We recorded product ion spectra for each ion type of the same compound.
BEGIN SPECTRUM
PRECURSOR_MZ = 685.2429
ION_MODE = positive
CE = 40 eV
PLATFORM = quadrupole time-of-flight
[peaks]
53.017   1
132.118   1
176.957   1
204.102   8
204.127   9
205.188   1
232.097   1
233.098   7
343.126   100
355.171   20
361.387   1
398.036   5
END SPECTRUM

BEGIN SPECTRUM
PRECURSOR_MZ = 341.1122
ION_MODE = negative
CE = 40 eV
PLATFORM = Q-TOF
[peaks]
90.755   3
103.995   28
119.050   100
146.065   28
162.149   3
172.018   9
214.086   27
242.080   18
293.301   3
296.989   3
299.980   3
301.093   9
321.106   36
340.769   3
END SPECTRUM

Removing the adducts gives 342.1178 from 685.2429 as [2M+H]+, 342.1195 from 341.1122 as [M-H]-.
Question: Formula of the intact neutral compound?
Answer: C16H17F3N2O3
Question: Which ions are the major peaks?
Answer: from the [M-H]- precursor, 321.106 C16H15F2N2O3-, 214.086 C13H12NO2-, 119.050 C8H7O-, 103.995 C3F2NO-
Question: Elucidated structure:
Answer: C1c2cc(O)ccc2CCN1C(=O)C1CC(=O)N(CC(F)(F)F)C1
